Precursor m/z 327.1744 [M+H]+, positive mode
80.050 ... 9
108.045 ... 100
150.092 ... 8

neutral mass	326.1664
candidate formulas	C11H21F3N6O2 (-2.1 ppm), C16H26N2O3S (+2.2 ppm), C15H28ClFO4 (+3.4 ppm), C11H24F2N6OS (-8.9 ppm), C16H23FN2O4 (+9.0 ppm); 37 CHNOPSFCl formulas within 10 ppm
formula	C16H26N2O3S
fragments	150.092 C9H12NO+, 108.045 C6H6NO+, 80.050 C5H6N+
rdbe	5
smiles	Cc1c(C(=O)NC2CCCCC2S(C)(=O)=O)ccn1C(C)C
instrument	Bruker timsTOF Pro 2
collision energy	60 eV
ccs	176.5
